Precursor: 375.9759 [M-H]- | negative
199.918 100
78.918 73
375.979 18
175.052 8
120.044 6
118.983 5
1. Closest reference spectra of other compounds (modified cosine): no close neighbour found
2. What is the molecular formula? C15H12BrN3O2S
3. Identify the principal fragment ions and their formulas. 199.918 C6H3BrNS-; 175.052 C9H7N2O2-; 120.044 C7H6NO-; 118.983 C6HNS-; 78.918 Br-
4. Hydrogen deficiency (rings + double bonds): 11
5. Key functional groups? amide; benzene ring; thiophene; aryl bromide
6. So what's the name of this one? 2-bromo-N-[(4-carbamoylphenyl)methyl]-6H-thieno[2,3-b]pyrrole-5-carboxamide
7. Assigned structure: NC(=O)c1ccc(CNC(=O)c2cc3cc(Br)sc3[nH]2)cc1
8. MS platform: Bruker timsTOF Pro 2
9. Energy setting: 40 eV
10. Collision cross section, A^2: 198.5
